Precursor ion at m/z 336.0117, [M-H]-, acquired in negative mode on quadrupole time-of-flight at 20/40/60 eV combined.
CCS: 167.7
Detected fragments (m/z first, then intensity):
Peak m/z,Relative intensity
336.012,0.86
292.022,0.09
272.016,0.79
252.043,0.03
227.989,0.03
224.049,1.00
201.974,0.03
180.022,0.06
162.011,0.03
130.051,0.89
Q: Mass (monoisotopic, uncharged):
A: 337.0187
Q: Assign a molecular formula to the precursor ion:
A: C12H12ClFNO5S-
Q: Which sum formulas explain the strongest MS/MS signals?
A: 292.022 C11H12ClFNO3S-; 201.974 C7H5ClNO2S-; 130.051 C5H8NO3-
Q: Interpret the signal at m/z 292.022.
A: C11H12ClFNO3S-
Q: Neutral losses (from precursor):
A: CO2 (carbon dioxide) to 292.022
Q: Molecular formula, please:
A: C12H13ClFNO5S
Q: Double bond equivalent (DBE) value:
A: 6
Q: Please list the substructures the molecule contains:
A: carboxylic acid; sulfonamide; benzene ring; morpholine; aryl fluoride; aryl chloride
Q: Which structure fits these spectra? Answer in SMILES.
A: O=C(O)C1CN(S(=O)(=O)Cc2c(F)cccc2Cl)CCO1
